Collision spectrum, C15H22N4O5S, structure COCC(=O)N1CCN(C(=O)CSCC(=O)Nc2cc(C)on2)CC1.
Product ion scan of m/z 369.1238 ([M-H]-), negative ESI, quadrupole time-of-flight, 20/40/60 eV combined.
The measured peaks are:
peak 86.9909 / 11 <C3H3OS->, peak 97.0410 / 100 <C4H5N2O->, peak 169.0083 / 15 <C6H5N2O2S->, peak 211.0184 / 29 <C8H7N2O3S->, peak 231.0811 / 10 <C9H15N2O3S->, peak 271.0768 / 12 <C11H15N2O4S->, peak 335.1361 / 8, peak 369.1238 / 19 <C15H21N4O5S->
Ion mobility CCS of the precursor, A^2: 184.1
